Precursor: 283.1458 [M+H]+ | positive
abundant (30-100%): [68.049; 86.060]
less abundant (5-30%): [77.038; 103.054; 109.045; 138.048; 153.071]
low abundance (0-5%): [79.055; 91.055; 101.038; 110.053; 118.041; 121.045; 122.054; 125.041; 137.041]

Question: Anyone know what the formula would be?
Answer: C14H19FN2O3
Question: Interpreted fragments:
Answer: 138.048 C8H7FO+, 86.060 C4H8NO+, 68.049 C4H6N+
Question: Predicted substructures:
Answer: amide; alcohol; methoxy; secondary amine; benzene ring; pyrrolidine; aryl fluoride
Question: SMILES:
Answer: OC1CNC(C(=O)NCCc2ccc(OC)c(F)c2)C1
Question: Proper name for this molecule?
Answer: (2R,4R)-N-[2-(3-fluoro-4-methoxyphenyl)ethyl]-4-hydroxypyrrolidine-2-carboxamide
Question: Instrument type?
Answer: Bruker timsTOF Pro 2
Question: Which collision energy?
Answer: 60 eV
Question: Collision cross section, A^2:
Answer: 162.3
